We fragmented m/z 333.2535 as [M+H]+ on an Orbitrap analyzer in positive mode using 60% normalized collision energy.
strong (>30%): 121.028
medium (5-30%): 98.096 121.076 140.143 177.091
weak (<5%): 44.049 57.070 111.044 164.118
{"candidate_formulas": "C20H32N2O2 (-0.5 ppm), C15H33ClN6 (+2.1 ppm), C13H29FN8O (+4.2 ppm); 5 CHNOPSFCl formulas within 5 ppm", "formula": "C20H32N2O2", "precursor_ion": "C20H33N2O2+", "smiles": "CCCCOc1ccc(C(=O)NCC2CCN(C(C)C)CC2)cc1"}
